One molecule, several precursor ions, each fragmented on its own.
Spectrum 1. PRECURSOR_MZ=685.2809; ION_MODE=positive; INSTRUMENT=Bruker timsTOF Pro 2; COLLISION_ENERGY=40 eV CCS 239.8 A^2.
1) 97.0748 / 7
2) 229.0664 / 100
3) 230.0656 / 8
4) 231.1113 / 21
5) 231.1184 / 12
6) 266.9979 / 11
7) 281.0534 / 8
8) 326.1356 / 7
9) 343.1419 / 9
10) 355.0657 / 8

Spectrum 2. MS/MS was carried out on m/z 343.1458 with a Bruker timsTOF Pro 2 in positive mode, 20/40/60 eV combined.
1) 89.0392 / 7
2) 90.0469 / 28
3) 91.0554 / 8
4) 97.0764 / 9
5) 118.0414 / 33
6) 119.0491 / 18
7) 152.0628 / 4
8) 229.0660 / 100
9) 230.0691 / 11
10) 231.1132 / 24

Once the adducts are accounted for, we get 342.1368 from 685.2809 as [2M+H]+; 342.1385 from 343.1458 as [M+H]+.
Q: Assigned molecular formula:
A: C19H19FN2O3
Q: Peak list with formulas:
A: from the [M+H]+ precursor, 231.1132 C13H15N2O2+; 229.0660 C14H10FO2+; 119.0491 C8H7O+; 118.0414 C8H6O+; 90.0469 C7H6+
Q: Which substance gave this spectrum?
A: 1-{3-[(3-fluorophenoxy)methyl]benzoyl}-1,4-diazepan-5-one
Q: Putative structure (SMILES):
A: c1c(COc2cccc(F)c2)cccc1C(=O)N1CCNC(=O)CC1
